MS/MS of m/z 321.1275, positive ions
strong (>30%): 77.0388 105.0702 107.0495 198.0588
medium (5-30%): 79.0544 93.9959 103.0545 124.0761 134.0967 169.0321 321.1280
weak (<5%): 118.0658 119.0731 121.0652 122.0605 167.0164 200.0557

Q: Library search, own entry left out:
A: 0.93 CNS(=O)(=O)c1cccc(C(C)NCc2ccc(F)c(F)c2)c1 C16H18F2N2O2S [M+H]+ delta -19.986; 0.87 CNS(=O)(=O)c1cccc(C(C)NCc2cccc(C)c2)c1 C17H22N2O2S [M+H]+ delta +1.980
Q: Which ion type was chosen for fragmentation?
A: [M+H]+
Q: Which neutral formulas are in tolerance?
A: C16H20N2O3S (+2.4 ppm), C12H20N2O8 (-5.4 ppm), C13H18F2N2O5 (+5.8 ppm), C9H20F3N4O3P (-7.1 ppm); 56 CHNOPSFCl formulas within 10 ppm
Q: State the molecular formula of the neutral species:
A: C16H20N2O3S
Q: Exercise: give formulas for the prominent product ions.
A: 198.0588 C9H12NO2S+, 169.0321 C8H9O2S+, 124.0761 C7H10NO+, 107.0495 C7H7O+, 105.0702 C8H9+, 103.0545 C8H7+, 79.0544 C6H7+, 77.0388 C6H5+
Q: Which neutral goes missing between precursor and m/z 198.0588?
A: C7H9NO
Q: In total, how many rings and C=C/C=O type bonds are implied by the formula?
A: 8
Q: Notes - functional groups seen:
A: phenol, secondary amine, sulfonamide, benzene ring
Q: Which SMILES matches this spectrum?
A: CNS(=O)(=O)c1cccc(C(C)NCc2cccc(O)c2)c1
Q: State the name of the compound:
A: 3-(1-{[(3-hydroxyphenyl)methyl]amino}ethyl)-N-methylbenzene-1-sulfonamide
Q: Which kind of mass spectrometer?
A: Bruker timsTOF Pro 2
Q: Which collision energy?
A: 20/40/60 eV combined
Q: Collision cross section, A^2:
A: 178.0
